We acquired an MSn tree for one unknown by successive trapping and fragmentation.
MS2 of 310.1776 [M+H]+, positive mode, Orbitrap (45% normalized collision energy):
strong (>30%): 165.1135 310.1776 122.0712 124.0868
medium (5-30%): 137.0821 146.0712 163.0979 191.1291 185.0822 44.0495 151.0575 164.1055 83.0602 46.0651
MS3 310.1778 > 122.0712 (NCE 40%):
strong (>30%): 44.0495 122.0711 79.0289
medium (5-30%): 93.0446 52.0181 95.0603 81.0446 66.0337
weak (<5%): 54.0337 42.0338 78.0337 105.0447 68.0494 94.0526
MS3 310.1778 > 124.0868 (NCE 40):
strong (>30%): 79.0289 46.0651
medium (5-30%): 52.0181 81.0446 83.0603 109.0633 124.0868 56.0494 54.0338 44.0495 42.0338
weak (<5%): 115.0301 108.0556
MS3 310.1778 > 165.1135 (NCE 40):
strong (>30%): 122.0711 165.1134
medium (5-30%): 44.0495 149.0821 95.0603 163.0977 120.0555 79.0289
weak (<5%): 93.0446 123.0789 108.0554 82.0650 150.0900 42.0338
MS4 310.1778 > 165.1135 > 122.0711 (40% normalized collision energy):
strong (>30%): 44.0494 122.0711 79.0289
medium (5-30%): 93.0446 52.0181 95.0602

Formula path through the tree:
C16H20N7+ -(C10H12N4)-> C6H8N3+
C16H20N7+ -(C10H10N4)-> C6H10N3+
C16H20N7+ -(C8H7N3)-> C8H13N4+ -(C2H5N)-> C6H8N3+
Formula: C16H19N7
Smiles: CN(C)c1ccc(N2CCN(c3cnccc3C#N)CC2)nn1
Name: 3-{4-[6-(dimethylamino)pyridazin-3-yl]piperazin-1-yl}pyridine-4-carbonitrile
